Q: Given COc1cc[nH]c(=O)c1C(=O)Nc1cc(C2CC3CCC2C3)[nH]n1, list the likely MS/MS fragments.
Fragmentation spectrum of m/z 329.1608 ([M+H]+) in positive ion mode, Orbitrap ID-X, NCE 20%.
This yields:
152.0343 (rel. int. 37) C7H6NO3+
170.0448 (rel. int. 100)
178.1340 (rel. int. 54) C10H16N3+
311.1506 (rel. int. 4) C17H19N4O2+
329.1610 (rel. int. 58) C17H21N4O3+
